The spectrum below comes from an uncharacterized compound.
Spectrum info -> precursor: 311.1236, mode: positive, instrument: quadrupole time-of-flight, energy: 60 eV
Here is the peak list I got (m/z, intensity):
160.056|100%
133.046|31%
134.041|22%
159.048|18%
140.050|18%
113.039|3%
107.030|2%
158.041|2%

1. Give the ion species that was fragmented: [M+H]+
2. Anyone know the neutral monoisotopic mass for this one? 310.1151
3. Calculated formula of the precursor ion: C15H20FN2O2S+
4. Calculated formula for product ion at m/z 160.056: C10H7FN+
5. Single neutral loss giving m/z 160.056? C5H13NO2S
6. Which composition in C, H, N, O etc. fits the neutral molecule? C15H19FN2O2S
7. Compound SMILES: CCCCS(=O)(=O)N(C)Cc1ccc(F)c2cccnc12
